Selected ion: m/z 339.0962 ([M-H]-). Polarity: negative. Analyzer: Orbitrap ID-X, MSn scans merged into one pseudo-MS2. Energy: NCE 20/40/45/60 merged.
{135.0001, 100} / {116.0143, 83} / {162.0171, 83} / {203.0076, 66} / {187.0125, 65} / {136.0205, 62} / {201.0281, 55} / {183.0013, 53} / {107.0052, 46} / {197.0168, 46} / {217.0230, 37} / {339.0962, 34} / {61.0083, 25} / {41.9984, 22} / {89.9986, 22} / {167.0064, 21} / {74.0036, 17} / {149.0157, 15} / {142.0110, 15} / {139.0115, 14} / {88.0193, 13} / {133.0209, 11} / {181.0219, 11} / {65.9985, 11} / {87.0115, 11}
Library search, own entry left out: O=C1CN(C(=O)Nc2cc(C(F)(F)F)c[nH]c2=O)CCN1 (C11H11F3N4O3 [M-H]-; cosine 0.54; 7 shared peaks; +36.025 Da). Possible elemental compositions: C16H15F3N2O3 (0.0 ppm), C22H16N2S (+0.2 ppm), C9H21ClF3N4O2P (-2.3 ppm), C24H17Cl (+4.7 ppm); 46 CHNOPSFCl formulas within 5 ppm. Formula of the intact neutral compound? C16H15F3N2O3. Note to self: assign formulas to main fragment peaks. 74.0036 C5N-; 41.9984 CNO-. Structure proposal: CC(O)(CNC(=O)c1c[nH]c(=O)c(C(F)(F)F)c1)c1ccccc1.
